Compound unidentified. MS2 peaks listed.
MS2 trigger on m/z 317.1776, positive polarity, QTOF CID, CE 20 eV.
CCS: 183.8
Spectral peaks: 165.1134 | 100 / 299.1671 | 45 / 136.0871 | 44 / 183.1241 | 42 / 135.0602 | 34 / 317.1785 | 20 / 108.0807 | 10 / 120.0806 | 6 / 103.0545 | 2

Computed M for [M+H]+: 317.1776 - 1.0073 = 316.1703
Taking C17H21FN4O from the 26 candidates at 10 ppm (+1.2 ppm error, RDBE 9).
MS2 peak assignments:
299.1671 C17H20FN4+, loss of water (H2O)
183.1241 C8H15N4O+, loss of C9H7F
165.1134 C8H13N4+, loss of C9H9FO
136.0871 C7H10N3+, loss of C10H12FNO
135.0602 C9H8F+, loss of C8H14N4O
Interpreted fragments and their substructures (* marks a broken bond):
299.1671 *C1(Cc2cn(C3CCc4c(F)cccc43)nn2)CCNCC1
183.1241 *n1cc(CC2(O)CCNCC2)nn1
165.1134 *n1cc(CC2(*)CCNCC2)nn1
135.0602 *C1CCc2c(F)cccc21
These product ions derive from c1c(CC2(O)CCNCC2)nnn1C1CCc2c(F)cccc21, molecular formula C17H21FN4O.
